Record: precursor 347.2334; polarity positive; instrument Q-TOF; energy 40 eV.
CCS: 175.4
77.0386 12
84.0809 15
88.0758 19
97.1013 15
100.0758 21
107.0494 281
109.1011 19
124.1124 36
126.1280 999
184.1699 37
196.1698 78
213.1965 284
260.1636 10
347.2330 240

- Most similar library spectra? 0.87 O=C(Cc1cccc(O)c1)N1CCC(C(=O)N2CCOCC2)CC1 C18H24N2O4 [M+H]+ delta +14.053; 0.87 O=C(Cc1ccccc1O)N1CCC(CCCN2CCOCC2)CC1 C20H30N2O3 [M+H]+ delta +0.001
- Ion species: [M+H]+
- Predicted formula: C20H30N2O3
- Note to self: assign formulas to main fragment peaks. 213.1965 C12H25N2O+; 196.1698 C12H22NO+; 184.1699 C11H22NO+; 126.1280 C8H16N+; 124.1124 C8H14N+; 107.0494 C7H7O+
- Best-matching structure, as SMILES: O=C(Cc1cccc(O)c1)N1CCC(CCCN2CCOCC2)CC1
